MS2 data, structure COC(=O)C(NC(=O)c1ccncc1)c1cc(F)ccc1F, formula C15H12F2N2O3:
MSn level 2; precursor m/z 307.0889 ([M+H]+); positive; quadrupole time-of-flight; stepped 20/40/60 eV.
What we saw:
Peak m/z	Height	assignment
79.042	0.33
107.037	0.03	C6H5NO+
108.045	0.03
199.067	0.04	C12H8FN2+
203.055	0.04
204.063	0.02
219.074	0.11	C12H9F2N2+
227.062	0.03
247.068	0.90	C13H9F2N2O+
307.090	1.00	C15H13F2N2O3+
